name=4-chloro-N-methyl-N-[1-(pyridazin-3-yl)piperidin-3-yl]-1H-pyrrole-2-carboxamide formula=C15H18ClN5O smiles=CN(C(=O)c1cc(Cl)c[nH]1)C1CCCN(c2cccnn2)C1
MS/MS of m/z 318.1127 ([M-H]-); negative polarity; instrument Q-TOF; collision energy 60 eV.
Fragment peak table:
94.041[30](C4H4N3-)  98.988[10](C4H2ClN-)  99.996[100](C4H3ClN-)
124.992[12](C5H2ClN2-)  157.017[20](C6H6ClN2O-)
